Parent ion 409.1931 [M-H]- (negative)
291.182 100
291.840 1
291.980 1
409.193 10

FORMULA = C19H30N4O4S
PRECURSOR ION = C19H29N4O4S-
SMILES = Cc1cc(NC(=O)CN2CCCC3(CCOCC3)C2)n(C2CCS(=O)(=O)C2)n1
INSTRUMENT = Bruker timsTOF Pro 2
COLLISION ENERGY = 20 eV
CCS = 208.9
